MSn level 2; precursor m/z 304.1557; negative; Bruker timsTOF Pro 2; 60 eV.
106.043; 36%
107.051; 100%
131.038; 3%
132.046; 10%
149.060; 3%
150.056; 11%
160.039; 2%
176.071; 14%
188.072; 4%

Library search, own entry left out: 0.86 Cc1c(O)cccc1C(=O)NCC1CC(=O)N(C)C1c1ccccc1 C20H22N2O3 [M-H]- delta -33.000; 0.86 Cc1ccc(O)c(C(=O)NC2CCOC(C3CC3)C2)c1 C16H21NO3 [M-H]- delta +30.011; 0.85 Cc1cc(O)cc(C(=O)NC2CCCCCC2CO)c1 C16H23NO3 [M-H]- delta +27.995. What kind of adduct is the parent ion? [M-H]-. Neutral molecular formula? C17H23NO4. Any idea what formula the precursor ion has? C17H22NO4-. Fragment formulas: 176.071 C10H10NO2-; 107.051 C7H7O-; 106.043 C7H6O-. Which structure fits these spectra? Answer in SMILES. Cc1ccc(C(=O)NC2CCOC3(CCOCC3)C2)cc1O.
